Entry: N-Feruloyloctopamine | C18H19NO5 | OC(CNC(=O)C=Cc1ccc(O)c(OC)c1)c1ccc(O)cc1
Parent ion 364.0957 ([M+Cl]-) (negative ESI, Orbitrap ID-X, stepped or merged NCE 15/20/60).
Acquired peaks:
133.029 40
133.053 305
134.037 75
148.053 25
160.016 72
161.024 282
175.040 24
234.076 27
310.107 946
328.117 999
